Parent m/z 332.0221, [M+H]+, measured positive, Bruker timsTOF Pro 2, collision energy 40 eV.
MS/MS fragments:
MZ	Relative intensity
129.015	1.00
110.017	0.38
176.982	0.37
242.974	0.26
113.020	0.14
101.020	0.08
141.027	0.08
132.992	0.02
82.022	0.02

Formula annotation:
C10H9F4NO5S
Structure, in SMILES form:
CC(NS(=O)(=O)c1c(F)cccc1OC(F)(F)F)C(=O)O
Compound:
2-[2-fluoro-6-(trifluoromethoxy)benzenesulfonamido]propanoic acid
